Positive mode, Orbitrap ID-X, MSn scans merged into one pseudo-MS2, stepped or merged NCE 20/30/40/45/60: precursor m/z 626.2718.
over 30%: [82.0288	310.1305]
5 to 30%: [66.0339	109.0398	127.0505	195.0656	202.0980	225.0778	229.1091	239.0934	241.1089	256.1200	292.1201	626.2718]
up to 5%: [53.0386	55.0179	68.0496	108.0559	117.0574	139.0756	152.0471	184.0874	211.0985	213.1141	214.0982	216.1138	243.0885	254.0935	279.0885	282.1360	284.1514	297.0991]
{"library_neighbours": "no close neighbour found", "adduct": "[M+H]+", "formula": "C33H35N7O6", "fragments": "310.1305 C16H16N5O2+; 292.1201 C16H14N5O+; 256.1200 C13H14N5O+; 241.1089 C13H13N4O+; 239.0934 C13H11N4O+; 195.0656 C10H11O4+; 108.0559 C5H6N3+; 55.0179 C3H3O+", "smiles": "C=CC(=O)Nc1cc(Nc2ncc(C(=O)Nc3cc(NC(=O)c4cc(OC)c(OC)c(OC)c4)ccc3C)c(NC)n2)ccc1C", "name": "CHMFL-BMX-078"}
